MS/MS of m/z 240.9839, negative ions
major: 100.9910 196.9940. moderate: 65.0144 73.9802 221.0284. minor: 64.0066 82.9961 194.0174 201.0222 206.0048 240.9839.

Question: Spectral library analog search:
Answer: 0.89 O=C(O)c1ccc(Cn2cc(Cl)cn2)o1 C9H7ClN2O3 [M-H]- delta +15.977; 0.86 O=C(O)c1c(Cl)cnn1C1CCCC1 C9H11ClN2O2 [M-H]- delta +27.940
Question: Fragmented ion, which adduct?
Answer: [M-H]-
Question: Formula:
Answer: C9H7ClN2O2S
Question: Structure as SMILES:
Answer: O=C(O)c1ccc(Cn2cc(Cl)cn2)s1
Question: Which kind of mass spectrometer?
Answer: Orbitrap ID-X, MSn scans merged into one pseudo-MS2
Question: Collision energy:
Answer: merged NCE 15/20/40/60
